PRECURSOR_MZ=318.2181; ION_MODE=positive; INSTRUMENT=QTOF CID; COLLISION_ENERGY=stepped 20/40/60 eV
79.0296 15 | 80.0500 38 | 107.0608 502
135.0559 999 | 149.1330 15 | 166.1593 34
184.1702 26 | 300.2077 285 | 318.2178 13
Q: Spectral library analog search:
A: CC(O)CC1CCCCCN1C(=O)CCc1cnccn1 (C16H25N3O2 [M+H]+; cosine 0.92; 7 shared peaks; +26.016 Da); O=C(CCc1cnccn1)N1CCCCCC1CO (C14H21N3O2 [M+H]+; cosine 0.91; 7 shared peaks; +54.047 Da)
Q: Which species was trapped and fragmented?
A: [M+H]+
Q: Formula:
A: C18H27N3O2
Q: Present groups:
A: amide, alcohol, pyrrolidine, pyrimidine
Q: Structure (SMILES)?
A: CC1(O)CCCCC1C1CCCN1C(=O)CCc1ccncn1
